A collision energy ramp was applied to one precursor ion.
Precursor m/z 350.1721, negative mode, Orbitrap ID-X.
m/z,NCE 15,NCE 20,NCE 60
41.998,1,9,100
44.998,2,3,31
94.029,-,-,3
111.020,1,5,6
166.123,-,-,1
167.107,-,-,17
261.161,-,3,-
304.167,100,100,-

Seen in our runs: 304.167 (C16H22N3O3-) tops the low-energy scan, 41.998 (CNO-) tops the high-energy scan.
Q: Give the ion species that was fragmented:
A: [M+HCOO]-
Q: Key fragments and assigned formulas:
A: 304.167 C16H22N3O3-; 41.998 CNO-
Q: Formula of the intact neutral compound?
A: C16H23N3O3
Q: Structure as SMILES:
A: O=C(NCCn1ccc(=O)[nH]c1=O)C1CC1C1CCCCC1
